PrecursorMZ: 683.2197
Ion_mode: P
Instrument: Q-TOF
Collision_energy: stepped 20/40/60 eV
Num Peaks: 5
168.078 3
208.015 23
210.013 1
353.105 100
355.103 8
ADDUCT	[2M+Na]+
FORMULA	C16H18N4O2S
SMILES	c1(C)cc(C)cc(C)c1-c1nnc(SC(C)c2nnc(C)o2)o1
